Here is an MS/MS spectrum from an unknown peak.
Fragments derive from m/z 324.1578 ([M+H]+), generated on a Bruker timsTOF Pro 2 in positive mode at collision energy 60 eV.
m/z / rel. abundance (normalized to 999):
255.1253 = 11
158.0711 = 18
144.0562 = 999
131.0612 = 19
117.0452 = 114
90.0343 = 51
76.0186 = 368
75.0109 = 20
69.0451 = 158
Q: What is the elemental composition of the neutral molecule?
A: C16H17N7O
Q: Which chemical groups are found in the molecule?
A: amide, pyridine, pyrrolidine, pyrazole
Q: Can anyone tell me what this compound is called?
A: 4-(1H-pyrazol-1-yl)-2-[(2S)-2-[(1H-1,2,3-triazol-1-yl)methyl]pyrrolidine-1-carbonyl]pyridine
Q: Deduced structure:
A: c1cnnn1CC1CCCN1C(=O)c1cc(-n2cccn2)ccn1
